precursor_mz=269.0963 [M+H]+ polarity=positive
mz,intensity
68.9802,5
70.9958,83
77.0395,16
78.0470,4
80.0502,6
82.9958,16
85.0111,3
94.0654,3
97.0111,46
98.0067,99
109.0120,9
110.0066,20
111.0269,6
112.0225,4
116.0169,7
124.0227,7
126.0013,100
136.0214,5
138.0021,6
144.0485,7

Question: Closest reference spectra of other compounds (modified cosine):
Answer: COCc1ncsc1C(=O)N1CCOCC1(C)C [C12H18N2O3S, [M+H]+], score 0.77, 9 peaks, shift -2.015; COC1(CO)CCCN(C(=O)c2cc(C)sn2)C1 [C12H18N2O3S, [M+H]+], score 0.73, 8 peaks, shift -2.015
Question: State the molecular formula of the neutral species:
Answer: C12H16N2O3S
Question: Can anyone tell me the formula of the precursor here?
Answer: C12H17N2O3S+
Question: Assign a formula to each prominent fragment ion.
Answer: 126.0013 C5H4NOS+, 110.0066 C5H4NS+, 98.0067 C4H4NS+, 82.9958 C4H3S+, 77.0395 C6H5+
Question: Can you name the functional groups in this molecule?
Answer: amide, methoxy, morpholine, thiazole
Question: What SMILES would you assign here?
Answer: COCc1ncsc1C(=O)N1CCOCC12CC2
Question: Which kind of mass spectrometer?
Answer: Bruker timsTOF Pro 2
Question: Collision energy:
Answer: 60 eV
Question: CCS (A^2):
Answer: 154.9
